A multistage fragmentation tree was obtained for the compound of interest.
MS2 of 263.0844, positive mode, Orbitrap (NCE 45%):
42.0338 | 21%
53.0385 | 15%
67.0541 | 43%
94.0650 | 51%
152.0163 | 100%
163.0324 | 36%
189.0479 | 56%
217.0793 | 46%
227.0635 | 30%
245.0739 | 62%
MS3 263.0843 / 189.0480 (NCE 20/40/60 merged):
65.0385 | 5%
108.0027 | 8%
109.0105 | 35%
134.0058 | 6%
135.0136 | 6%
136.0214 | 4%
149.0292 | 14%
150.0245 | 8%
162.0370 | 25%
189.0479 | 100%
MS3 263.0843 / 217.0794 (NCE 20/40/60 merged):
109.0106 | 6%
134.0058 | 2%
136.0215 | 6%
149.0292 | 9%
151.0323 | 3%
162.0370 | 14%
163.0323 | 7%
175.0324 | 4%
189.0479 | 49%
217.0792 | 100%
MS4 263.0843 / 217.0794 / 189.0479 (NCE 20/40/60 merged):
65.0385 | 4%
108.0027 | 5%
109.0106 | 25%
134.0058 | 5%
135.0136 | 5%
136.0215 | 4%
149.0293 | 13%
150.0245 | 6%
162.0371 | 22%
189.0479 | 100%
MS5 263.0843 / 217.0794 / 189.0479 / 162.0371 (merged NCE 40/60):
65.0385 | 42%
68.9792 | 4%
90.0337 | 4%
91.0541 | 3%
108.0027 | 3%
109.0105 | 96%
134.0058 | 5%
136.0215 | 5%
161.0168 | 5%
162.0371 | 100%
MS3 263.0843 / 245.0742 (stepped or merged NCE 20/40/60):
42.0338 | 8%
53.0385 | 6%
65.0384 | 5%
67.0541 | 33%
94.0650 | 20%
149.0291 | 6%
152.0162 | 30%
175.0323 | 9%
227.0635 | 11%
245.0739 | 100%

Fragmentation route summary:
C13H15N2O2S+, minus C3H6O2 gives C10H9N2S+
C13H15N2O2S+, minus CH2O2 gives C12H13N2S+, minus C2H4 gives C10H9N2S+, minus CHN gives C9H8NS+
C13H15N2O2S+, minus H2O gives C13H13N2OS+
- Precursor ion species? [M+H]+
- Suggest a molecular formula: C13H14N2O2S
- Structure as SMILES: O=C(O)C1CCCN(c2nc3ccccc3s2)C1
